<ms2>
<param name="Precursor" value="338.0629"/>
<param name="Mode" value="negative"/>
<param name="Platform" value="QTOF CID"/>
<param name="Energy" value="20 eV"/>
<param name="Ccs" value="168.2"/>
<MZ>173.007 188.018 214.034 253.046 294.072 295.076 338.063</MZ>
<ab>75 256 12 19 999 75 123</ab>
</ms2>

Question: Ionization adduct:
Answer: [M-H]-
Question: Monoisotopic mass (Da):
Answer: 339.0689
Question: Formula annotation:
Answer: C14H14FN3O4S
Question: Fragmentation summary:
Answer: 294.072 C13H13FN3O2S-; 188.018 C7H7FNO2S-; 173.007 C7H6FO2S-
Question: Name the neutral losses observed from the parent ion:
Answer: CO2 (carbon dioxide) to 294.072
Question: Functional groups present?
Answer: carboxylic acid; sulfonamide; benzene ring; pyrazole; aryl fluoride
Question: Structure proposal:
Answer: c1(C2CN(S(=O)(=O)c3ccc(C)c(F)c3)C2)cc(C(=O)O)[nH]n1
